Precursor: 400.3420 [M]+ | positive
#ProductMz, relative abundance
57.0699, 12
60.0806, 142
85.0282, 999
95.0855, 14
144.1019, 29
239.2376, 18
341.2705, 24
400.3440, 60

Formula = C23H46NO4+
Fragments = 85.0282 C4H5O2+; 60.0806 C3H10N+
Class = Fatty Acyls / Fatty acid esters
Np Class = Fatty acids > Fatty esters > Fatty acyl carnitines
Name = L-Palmitoylcarnitine
Smiles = CCCCCCCCCCCCCCCC(=O)OC(CC(=O)O)C[N+](C)(C)C
Instrument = Orbitrap ID-X
Collision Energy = NCE 30
